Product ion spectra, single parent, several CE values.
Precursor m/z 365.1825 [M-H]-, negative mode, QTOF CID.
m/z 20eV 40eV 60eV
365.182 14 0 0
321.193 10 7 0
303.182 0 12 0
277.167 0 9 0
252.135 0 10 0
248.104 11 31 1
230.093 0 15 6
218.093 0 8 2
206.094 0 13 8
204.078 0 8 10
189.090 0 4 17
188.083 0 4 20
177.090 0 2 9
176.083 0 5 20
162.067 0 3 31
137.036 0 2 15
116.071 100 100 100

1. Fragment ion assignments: 303.182 C16H23N4O2-; 252.135 C12H18N3O3-; 248.104 C12H14N3O3-; 230.093 C12H12N3O2-; 206.094 C10H12N3O2-; 188.083 C10H10N3O-; 176.083 C9H10N3O-; 162.067 C8H8N3O-
2. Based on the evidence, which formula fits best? C17H26N4O5
3. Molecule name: 2-{3-[4-methyl-2-(morpholin-4-yl)-6-oxo-1,6-dihydropyrimidin-5-yl]-N-propylpropanamido}acetic acid
4. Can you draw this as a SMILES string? CCCN(CC(=O)O)C(=O)CCc1c(C)nc(N2CCOCC2)[nH]c1=O
